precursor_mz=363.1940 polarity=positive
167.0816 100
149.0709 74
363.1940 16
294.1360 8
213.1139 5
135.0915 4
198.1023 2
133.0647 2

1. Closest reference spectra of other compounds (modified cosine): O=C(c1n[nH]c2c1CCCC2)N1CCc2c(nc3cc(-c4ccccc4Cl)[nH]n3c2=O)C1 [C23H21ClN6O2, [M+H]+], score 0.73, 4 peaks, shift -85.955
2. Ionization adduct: [M+H]+
3. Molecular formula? C20H22N6O
4. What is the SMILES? Cn1nc(C(=O)Nc2nc3ccccc3nc2N2CCCC2)cc1C1CC1
5. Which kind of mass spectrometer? Orbitrap ID-X
6. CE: 30% (normalized)
